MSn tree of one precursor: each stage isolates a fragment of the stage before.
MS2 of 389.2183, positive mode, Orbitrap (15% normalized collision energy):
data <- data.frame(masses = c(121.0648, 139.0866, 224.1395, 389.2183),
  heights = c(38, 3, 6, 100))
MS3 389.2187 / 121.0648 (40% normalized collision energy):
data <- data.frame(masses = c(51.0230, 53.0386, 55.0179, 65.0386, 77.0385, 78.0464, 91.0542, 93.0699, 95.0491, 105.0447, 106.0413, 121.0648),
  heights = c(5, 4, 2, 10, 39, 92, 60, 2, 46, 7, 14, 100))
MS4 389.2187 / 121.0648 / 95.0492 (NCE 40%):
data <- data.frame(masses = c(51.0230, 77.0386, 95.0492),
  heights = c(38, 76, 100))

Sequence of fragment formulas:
C20H29N4O4+, minus C12H20N4O3 gives C8H9O+, minus C2H2 gives C6H7O+
- Which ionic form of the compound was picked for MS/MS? [M+H]+
- What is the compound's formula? C20H28N4O4
- Best-matching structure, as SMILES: COc1ccc(CNC(=O)CN2CCC(N3C(=O)OC4CNCC43)CC2)cc1
